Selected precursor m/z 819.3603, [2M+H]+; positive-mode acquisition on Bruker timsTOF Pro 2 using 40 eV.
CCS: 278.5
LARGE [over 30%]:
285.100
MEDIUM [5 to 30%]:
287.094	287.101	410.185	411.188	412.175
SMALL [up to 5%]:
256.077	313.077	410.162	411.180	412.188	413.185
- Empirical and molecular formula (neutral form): C20H28ClN3O4
- Report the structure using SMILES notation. O=C(CCNC(=O)NC1CCCCC1)NCCc1cc(Cl)c2c(c1)OCCO2
